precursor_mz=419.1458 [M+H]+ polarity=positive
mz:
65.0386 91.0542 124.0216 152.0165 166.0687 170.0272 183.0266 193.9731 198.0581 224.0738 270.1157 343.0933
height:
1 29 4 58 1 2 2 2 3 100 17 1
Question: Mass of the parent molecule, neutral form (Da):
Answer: 418.1385
Question: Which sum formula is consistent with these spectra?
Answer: C21H26N2O3S2
Question: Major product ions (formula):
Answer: 270.1157 C13H20NO3S+; 224.0738 C11H14NO2S+; 152.0165 C7H6NOS+; 124.0216 C6H6NS+; 91.0542 C7H7+
Question: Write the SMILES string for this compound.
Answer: CCOC(=O)c1c(NC(=S)NCc2ccccc2)sc2c1CC(C)(CC)OC2
Question: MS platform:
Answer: Orbitrap ID-X
Question: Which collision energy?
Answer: stepped or merged NCE 15/20/60
